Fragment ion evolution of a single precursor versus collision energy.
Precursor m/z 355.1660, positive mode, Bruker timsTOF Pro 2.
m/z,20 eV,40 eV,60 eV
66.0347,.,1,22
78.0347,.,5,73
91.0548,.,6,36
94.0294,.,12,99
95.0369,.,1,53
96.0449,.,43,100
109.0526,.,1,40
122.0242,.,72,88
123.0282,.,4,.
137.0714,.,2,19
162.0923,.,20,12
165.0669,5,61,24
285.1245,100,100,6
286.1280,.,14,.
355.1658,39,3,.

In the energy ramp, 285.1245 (C16H17N2O3+) starts as the base peak and 96.0449 (C5H6NO+) ends as it.
Question: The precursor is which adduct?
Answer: [M+H]+
Question: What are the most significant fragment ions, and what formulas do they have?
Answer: 285.1245 C16H17N2O3+, 165.0669 C8H9N2O2+, 162.0923 C10H12NO+, 137.0714 C7H9N2O+, 122.0242 C6H4NO2+, 109.0526 C6H7NO+, 96.0449 C5H6NO+, 95.0369 C5H5NO+
Question: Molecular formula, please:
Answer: C20H22N2O4
Question: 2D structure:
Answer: C1(c2ccccc2)COCCN1C(=O)c1ccnc(OC2CCOC2)c1
Question: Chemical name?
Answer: 4-[2-(oxolan-3-yloxy)pyridine-4-carbonyl]-3-phenylmorpholine
